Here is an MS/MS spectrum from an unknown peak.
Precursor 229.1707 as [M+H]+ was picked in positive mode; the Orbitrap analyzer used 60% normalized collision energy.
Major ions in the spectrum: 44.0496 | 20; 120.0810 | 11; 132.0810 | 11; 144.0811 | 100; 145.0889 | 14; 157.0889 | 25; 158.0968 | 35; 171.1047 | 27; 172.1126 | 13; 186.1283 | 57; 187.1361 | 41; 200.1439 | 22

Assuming [M+H]+, what neutral mass results? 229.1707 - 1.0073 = 228.1634 Da.
Against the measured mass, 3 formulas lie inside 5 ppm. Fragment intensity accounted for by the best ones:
C12H21FN2O -1.6 ppm, 5%
C15H20N2 +3.4 ppm, 100%
C14H25Cl -4.6 ppm, 0%
Best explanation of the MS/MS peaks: C15H20N2 (+3.4 ppm, RDBE 7).
Main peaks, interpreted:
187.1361 C13H17N+, loss of C2H4N
186.1283 C13H16N+, loss of C2H5N
171.1047 C12H13N+, loss of C3H8N
158.0968 C11H12N+, loss of C4H9N
144.0811 C10H10N+, loss of C5H11N
Class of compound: Organoheterocyclic compounds > Benzodiazepines > 1,4-benzodiazepines
Identity: Vabicaserin, C15H20N2, structure c1cc2c3c(c1)C1CCCC1CN3CCNC2.
